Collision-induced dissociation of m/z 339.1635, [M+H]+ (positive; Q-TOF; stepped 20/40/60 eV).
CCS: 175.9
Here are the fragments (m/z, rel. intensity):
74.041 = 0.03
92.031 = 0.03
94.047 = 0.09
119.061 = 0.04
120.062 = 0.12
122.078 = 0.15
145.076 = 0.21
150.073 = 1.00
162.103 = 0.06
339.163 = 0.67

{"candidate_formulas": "C11H18N10O3 (-0.3 ppm), C17H24FN2O2P (+0.8 ppm), C16H20F2N4O2 (+2.3 ppm), C11H20F6N4O (+6.2 ppm), C15H24F2O6 (+6.3 ppm); 45 CHNOPSFCl formulas within 10 ppm", "formula": "C16H20F2N4O2", "groups": "amide; tertiary amine; pyridine; morpholine; imidazole", "name": "4-(2,2-difluoroethyl)-N-({8-methylimidazo[1,2-a]pyridin-2-yl}methyl)morpholine-3-carboxamide", "smiles": "C(=O)(NCc1cn2cccc(C)c2n1)C1COCCN1CC(F)F"}
